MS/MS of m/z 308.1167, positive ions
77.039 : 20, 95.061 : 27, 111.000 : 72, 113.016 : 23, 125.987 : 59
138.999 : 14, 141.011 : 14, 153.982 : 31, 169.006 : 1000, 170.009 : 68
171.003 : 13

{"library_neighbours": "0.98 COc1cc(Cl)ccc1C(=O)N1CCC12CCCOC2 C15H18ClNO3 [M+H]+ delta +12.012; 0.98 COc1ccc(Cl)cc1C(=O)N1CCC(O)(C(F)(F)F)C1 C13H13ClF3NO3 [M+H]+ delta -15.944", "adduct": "[M+H]+", "candidate_formulas": "C11H19FN3O4P (-1.0 ppm), C15H18ClN3O2 (+2.2 ppm), C11H11F2N9 (-3.7 ppm), C13H22FNO2S2 (+5.9 ppm), C8H14F5N5O2 (+8.7 ppm); 41 CHNOPSFCl formulas within 10 ppm", "formula": "C15H18ClN3O2", "precursor_ion": "C15H19ClN3O2+", "smiles": "COc1cc(Cl)ccc1C(=O)NCCCc1cnn(C)c1", "instrument": "Bruker timsTOF Pro 2", "collision_energy": "40 eV", "ccs": "177.2"}
